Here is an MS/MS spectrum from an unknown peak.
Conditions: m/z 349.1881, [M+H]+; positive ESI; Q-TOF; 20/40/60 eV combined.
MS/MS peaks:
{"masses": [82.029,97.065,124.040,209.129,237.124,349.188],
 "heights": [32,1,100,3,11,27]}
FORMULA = C17H24N4O4
GROUPS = amide
SMILES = Cc1noc(C)c1C(=O)NC(c1nc(C(C)C)no1)C1CCOCC1
